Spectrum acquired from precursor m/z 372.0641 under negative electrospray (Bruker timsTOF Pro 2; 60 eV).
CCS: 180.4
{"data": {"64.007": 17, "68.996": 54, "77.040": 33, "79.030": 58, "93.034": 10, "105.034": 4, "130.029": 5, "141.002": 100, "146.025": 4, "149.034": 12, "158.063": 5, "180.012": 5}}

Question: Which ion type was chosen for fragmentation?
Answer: [M-H]-
Question: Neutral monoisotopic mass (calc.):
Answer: 373.0708
Question: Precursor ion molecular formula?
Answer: C15H13F3N3O3S-
Question: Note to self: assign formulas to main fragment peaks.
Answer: 141.002 C6H5O2S-; 79.030 C4H3N2-; 68.996 CF3-
Question: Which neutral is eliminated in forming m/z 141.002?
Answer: C9H8F3N3O
Question: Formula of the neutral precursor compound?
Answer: C15H14F3N3O3S
Question: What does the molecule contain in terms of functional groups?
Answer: amide, benzene ring, pyrazole, trifluoromethyl
Question: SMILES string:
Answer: Cn1nc(C(F)(F)F)cc1C(=O)NC1CCS(=O)(=O)c2ccccc21
